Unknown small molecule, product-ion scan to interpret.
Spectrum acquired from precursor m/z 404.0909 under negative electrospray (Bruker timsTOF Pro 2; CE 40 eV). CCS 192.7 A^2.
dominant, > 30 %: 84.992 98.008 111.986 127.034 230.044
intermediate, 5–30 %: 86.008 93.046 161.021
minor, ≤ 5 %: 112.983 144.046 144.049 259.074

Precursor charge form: [M+HCOO]-
From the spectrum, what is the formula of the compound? C15H16F3N3O2S
Proposed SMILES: Cc1ncc(CNC(=O)NC(C)c2ccc(OC(F)(F)F)cc2)s1
